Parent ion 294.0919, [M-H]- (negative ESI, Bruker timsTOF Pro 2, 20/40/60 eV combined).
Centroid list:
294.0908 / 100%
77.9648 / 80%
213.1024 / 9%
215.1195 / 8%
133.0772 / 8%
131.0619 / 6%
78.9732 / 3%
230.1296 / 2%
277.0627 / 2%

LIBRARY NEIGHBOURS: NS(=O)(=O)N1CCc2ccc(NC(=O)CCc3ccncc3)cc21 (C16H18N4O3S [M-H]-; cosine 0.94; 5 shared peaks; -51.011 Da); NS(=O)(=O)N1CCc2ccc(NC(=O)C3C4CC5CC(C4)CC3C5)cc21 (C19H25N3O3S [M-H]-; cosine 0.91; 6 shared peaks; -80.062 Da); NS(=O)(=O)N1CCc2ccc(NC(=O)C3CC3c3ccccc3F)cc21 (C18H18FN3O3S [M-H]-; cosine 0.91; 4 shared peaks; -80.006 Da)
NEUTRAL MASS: 295.0991
FORMULA: C13H17N3O3S
PRECURSOR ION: C13H16N3O3S-
SMILES: CC1CC1C(=O)Nc1ccc2c(c1)N(S(N)(=O)=O)CC2
NAME: 2-methyl-N-(1-sulfamoyl-2,3-dihydro-1H-indol-6-yl)cyclopropane-1-carboxamide
